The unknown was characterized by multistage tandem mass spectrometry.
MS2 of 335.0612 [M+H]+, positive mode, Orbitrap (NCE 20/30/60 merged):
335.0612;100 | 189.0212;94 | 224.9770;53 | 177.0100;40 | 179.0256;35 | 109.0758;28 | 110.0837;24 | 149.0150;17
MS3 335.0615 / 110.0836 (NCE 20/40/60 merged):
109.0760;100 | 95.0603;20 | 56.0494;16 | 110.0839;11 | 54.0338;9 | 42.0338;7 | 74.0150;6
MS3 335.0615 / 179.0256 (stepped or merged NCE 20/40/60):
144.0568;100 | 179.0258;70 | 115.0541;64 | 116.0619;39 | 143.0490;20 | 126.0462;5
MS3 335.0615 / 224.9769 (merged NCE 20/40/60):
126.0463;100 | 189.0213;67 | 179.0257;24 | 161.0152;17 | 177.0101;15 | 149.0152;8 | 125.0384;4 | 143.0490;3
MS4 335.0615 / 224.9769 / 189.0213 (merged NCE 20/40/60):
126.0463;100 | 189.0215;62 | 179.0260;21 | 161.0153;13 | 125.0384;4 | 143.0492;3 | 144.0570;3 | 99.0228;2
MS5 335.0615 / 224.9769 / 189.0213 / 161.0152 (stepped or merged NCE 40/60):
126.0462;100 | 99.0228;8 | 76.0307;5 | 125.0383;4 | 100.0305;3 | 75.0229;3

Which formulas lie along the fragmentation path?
C16H16ClN2O2S+, minus C10H6ClO2S gives C6H10N2+
C16H16ClN2O2S+, minus C6H10N2 gives C10H6ClO2S+
Formula	C16H15ClN2O2S
Smiles	CCc1nc(C)cn1S(=O)(=O)c1ccc(Cl)c2ccccc12
Name	1-[(4-chloro-1-naphthyl)sulfonyl]-2-ethyl-4-methyl-1H-imidazole
